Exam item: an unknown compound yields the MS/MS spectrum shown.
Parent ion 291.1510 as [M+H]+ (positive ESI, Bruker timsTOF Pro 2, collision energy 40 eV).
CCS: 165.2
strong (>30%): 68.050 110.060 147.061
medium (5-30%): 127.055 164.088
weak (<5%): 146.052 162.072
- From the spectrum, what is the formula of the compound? C16H19FN2O2
- Can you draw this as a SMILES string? Cc1noc(C)c1CN1CC(O)CC1c1ccc(F)cc1
